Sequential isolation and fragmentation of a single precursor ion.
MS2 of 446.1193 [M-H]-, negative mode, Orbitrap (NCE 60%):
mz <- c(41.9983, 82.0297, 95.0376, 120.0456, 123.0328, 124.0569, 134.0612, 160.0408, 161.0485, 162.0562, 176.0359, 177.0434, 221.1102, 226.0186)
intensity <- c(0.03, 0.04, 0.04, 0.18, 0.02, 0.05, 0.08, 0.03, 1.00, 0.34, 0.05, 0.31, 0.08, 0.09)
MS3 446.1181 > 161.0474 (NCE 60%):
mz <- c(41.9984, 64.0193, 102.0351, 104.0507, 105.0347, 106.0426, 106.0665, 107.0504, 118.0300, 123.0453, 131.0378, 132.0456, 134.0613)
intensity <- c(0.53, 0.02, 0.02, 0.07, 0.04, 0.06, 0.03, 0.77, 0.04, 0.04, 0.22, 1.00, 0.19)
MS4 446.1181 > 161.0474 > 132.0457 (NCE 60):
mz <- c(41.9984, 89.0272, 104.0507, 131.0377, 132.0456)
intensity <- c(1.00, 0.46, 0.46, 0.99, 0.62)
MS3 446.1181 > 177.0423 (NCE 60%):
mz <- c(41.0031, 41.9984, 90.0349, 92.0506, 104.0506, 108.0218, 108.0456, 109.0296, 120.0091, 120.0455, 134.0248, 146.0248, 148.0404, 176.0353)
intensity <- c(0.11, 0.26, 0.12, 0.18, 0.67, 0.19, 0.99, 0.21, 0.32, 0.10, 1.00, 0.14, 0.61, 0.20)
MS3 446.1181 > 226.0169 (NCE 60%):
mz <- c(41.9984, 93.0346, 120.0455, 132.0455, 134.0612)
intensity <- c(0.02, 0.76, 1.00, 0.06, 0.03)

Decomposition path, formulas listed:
C21H21FN3O5S- -(C12H14FN2O3S)-> C9H7NO2- -(CHO)-> C8H6NO-
C21H21FN3O5S- -(C12H13FN2O)-> C9H8NO4S-
Formula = C21H22FN3O5S
Smiles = Cc1ccc(NC(=O)C2CCCN2S(=O)(=O)c2cc3c(cc2C)NC(=O)CO3)cc1F
